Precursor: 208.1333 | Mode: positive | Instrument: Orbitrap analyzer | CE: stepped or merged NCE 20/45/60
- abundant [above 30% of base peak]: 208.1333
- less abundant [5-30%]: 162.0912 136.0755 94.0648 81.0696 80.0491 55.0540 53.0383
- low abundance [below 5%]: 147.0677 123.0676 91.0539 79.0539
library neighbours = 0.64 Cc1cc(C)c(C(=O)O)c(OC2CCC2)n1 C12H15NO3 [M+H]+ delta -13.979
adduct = [M+H]+
formula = C12H17NO2
fragments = 162.0912 C10H12NO+, 136.0755 C8H10NO+, 123.0676 C7H9NO+, 94.0648 C6H8N+, 81.0696 C6H9+, 80.0491 C5H6N+, 55.0540 C4H7+, 53.0383 C4H5+
class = Hydropyridines
groups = pyridine
smiles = On1c(C2CCCCC2)cc(C)cc1=O
name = Ciclopirox
